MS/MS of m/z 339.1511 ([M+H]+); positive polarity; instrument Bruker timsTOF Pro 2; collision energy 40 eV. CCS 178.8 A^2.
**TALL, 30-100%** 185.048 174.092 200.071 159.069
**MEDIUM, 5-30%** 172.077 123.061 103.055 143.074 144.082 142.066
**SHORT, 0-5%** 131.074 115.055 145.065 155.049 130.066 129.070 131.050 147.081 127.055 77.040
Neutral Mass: 338.1431
Formula: C20H19FN2O2
Groups: amide; methoxy; benzene ring; aryl fluoride
Smiles: COc1ccccc1-c1c[nH]cc1C(=O)NCCc1cccc(F)c1
